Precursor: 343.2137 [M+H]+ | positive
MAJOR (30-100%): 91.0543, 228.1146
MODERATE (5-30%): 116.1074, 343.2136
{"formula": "C19H26N4O2", "precursor_ion": "C19H27N4O2+", "name": "N-[2-(1-benzyl-1H-imidazol-2-yl)ethyl]-2-(hydroxymethyl)-3-methylpyrrolidine-1-carboxamide", "smiles": "CC1CCN(C(=O)NCCc2nccn2Cc2ccccc2)C1CO", "instrument": "Bruker timsTOF Pro 2", "collision_energy": "stepped 20/40/60 eV", "ccs": "187.6"}
